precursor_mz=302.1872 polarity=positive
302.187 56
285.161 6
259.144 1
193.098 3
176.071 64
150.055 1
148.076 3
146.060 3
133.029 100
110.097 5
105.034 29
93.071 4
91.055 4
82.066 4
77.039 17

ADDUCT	[M+H]+
FORMULA	C17H23N3O2
GROUPS	amide; primary amine; secondary amine; benzene ring
SMILES	NC1CC(NC(=O)c2cccc3c2OCCNC3)C12CCC2
INSTRUMENT	Bruker timsTOF Pro 2
COLLISION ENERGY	stepped 20/40/60 eV
CCS	176.2
